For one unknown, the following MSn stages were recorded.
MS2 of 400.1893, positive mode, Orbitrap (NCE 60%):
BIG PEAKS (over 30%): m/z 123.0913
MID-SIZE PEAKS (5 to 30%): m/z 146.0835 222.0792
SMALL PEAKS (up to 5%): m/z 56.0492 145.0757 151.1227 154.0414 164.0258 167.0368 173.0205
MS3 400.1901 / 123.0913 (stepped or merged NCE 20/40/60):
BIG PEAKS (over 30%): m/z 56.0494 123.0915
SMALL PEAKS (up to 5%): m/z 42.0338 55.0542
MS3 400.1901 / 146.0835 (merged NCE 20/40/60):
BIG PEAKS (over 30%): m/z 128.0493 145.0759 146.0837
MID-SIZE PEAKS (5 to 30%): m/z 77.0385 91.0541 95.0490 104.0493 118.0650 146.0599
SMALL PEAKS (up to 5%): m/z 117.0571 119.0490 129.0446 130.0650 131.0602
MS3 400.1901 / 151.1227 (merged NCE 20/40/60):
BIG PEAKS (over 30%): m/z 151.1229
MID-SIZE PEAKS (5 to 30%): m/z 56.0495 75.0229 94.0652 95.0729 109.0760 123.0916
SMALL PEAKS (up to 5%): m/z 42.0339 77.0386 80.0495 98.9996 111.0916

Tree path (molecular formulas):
C21H27ClN5O+, minus C14H16ClN3O gives C7H11N2+
C21H27ClN5O+, minus C12H17ClN3O gives C9H10N2+
C21H27ClN5O+, minus C12H12ClN3O gives C9H15N2+
Q: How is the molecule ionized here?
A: [M+H]+
Q: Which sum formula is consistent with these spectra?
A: C21H26ClN5O
Q: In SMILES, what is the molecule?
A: Cc1nn(-c2ccc(Cl)cc2)c(NC(=O)C(C)Cc2c(C)nn(C)c2C)c1C
